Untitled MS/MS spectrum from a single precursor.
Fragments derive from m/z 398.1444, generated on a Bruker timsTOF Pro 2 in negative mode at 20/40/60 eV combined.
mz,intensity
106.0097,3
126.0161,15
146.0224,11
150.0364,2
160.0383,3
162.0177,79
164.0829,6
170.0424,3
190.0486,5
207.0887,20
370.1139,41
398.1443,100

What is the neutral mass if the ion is [M-H]-? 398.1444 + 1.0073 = 399.1517 Da.
formula_candidates=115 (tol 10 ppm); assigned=C17H20F3N5O3; error=-0.4 ppm; rdbe=9
Assign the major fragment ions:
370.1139 C15H15F3N5O3-, loss of ethylene (C2H4)
207.0887 C9H11N4O2-, loss of C8H8F3NO
162.0177 C6H3F3NO-, loss of C11H16N4O2
146.0224 C6H3F3N-, loss of C11H16N4O3
126.0161 C6H2F2N-, loss of C11H17FN4O3
Result: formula C17H20F3N5O3, SMILES CCOc1nc(C(F)(F)F)ccc1C(=O)NC1CCc2nc(COC)nn2C1
Stereochemistry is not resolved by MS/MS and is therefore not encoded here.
